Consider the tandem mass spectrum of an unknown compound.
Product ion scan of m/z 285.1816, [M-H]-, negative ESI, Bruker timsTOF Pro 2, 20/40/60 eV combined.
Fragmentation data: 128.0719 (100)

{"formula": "C14H26N2O4", "rdbe": "3", "smiles": "CCC(CC)(CNC(=O)N1CCC(C)(C(=O)O)C1)OC"}
